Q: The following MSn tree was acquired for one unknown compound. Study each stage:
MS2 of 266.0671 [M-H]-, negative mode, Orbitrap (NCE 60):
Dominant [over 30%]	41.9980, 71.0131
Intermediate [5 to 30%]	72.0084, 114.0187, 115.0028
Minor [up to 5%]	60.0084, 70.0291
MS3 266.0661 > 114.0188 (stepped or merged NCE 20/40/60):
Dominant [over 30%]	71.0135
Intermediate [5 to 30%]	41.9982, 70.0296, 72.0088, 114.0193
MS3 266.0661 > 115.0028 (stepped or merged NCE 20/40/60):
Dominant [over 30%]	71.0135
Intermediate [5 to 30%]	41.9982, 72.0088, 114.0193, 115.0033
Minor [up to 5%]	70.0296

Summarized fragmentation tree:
C12H12NO6- -(C8H8O3)-> C4H4NO3-
C12H12NO6- -(C8H9NO2)-> C4H3O4-
- Proposed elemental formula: C12H13NO6
- Proposed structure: c1ccc(COC(=O)NC(CC(=O)O)C(=O)O)cc1
